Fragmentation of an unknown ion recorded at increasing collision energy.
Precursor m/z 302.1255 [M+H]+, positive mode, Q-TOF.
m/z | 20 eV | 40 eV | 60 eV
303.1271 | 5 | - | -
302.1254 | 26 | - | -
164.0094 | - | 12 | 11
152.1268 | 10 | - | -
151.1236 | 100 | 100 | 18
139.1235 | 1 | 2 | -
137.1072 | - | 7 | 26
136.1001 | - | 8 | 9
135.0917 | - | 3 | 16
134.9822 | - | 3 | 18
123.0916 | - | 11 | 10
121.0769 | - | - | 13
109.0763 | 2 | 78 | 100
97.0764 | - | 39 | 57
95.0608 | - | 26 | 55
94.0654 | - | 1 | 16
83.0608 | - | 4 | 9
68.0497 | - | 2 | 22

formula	C12H17F2N5S
smiles	c1(NCc2cn(C)nc2C(C)(C)C)nnc(C(F)F)s1
